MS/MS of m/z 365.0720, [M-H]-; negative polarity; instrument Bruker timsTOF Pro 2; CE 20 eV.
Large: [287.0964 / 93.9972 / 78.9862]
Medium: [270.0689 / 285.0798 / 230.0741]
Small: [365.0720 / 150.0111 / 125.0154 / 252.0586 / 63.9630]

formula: C17H19ClN2O3S
smiles: Cc1ccc(CNC(=O)CN(c2ccc(Cl)cc2)S(C)(=O)=O)cc1
